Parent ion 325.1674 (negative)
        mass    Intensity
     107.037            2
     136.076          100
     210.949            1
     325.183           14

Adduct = [M-H]-
Neutral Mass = 326.1743
Formula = C18H22N4O2
Precursor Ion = C18H21N4O2-
Rdbe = 10
Smiles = c1cccc(N2CCC(NC(=O)Nc3cccc(OCC)c3)C2)n1
Instrument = Orbitrap ID-X
Collision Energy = NCE 20%
